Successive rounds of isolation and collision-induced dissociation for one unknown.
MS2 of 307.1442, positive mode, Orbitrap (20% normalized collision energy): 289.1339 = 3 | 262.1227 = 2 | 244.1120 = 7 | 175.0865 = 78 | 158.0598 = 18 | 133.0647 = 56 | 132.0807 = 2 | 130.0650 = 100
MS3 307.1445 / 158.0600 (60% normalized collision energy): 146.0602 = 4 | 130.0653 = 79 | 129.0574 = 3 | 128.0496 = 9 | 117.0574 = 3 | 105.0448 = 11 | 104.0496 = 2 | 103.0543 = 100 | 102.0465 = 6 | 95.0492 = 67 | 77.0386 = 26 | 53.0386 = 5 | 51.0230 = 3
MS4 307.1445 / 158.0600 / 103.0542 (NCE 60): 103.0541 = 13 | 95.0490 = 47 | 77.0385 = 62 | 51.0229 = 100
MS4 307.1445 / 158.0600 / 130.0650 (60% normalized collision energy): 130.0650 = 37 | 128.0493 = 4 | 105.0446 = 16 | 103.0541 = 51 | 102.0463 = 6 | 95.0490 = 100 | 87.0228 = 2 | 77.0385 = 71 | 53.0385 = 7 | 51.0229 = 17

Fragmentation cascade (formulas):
C19H19N2O2+, minus C9H11NO gives C10H8NO+, minus C2HNO gives C8H7+
C19H19N2O2+, minus C9H11NO gives C10H8NO+, minus CO gives C9H8N+
Adduct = [M+H]+
Formula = C19H18N2O2
Smiles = O=C(Cc1c[nH]c2ccccc12)NC1c2ccccc2CC1O
Name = N-[(1R,2S)-2-hydroxy-2,3-dihydro-1H-inden-1-yl]-2-(1H-indol-3-yl)acetamide
